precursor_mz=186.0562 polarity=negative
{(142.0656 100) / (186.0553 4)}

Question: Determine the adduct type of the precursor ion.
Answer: [M-H]-
Question: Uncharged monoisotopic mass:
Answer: 187.0633
Question: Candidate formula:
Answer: C11H9NO2
Question: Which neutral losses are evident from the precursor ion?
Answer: CO2 (carbon dioxide) to 142.0656
Question: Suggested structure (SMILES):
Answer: c1cccc2cc(C(=O)O)c(C)nc12
Question: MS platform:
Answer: Orbitrap ID-X
Question: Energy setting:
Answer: 20% (normalized)
